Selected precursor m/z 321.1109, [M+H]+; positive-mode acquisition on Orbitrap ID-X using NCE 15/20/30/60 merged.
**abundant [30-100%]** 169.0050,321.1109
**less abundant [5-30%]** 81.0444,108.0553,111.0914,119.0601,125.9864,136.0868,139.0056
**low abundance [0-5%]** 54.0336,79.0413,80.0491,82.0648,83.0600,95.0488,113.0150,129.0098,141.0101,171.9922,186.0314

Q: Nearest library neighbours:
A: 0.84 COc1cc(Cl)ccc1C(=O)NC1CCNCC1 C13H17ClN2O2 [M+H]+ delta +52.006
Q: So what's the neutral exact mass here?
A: 320.1040
Q: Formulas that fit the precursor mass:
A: C21H17FS (+0.4 ppm), C15H17ClN4O2 (-1.2 ppm), C13H21O7P (+3.5 ppm), C8H14ClFN10O (+3.6 ppm), C11H23F2O4PS (+4.2 ppm); 36 CHNOPSFCl formulas within 5 ppm
Q: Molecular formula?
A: C15H17ClN4O2
Q: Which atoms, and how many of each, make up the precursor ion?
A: C15H18ClN4O2+
Q: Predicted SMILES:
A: CCn1ncc(C=NNC(=O)c2cc(Cl)ccc2OC)c1C
